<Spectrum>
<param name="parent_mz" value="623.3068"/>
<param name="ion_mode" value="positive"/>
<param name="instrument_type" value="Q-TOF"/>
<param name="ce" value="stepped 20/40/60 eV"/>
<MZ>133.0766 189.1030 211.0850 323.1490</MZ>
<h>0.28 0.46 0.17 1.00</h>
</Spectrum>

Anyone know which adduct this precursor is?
[2M+Na]+
MONOISOTOPIC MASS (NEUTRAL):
300.1586
Formula:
C16H20N4O2
Compound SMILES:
CCCc1nc(CN2CC(C)C(=O)Nc3ccccc32)no1
